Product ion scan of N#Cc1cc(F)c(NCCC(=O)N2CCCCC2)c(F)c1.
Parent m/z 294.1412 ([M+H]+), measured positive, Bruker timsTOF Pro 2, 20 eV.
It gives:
strong (>30%): 140.108 [C8H14NO+] 294.141 [C15H18F2N3O+]
medium (5-30%): 86.097 [C5H12N+] 128.108 [C7H14NO+] 167.042 [C8H5F2N2+]
weak (<5%): 112.076 [C6H10NO+]
